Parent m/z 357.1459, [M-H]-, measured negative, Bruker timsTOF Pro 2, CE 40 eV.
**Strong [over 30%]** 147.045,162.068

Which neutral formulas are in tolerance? C19H22N2O5 (+0.9 ppm), C12H27FN4O3S2 (+6.5 ppm), C15H23F5N2S (+8.3 ppm); 77 CHNOPSFCl formulas within 10 ppm
Formula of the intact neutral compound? C19H22N2O5
Assign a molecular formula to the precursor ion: C19H21N2O5-
Deduced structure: COc1cc2c(cc1OC)C(CC(=O)O)N(C(=O)c1cccn1C)CC2
